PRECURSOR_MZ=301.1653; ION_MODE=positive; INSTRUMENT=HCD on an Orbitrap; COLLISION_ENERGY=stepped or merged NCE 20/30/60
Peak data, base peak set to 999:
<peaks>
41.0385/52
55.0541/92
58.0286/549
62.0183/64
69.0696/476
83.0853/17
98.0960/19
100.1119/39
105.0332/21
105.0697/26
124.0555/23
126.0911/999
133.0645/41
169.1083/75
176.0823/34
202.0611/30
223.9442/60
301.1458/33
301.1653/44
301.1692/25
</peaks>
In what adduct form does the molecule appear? [M+H]+
Give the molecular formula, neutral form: C16H20N4O2
In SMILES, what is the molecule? CN(C(=O)NCc1noc(-c2ccccc2)n1)C1CCCC1
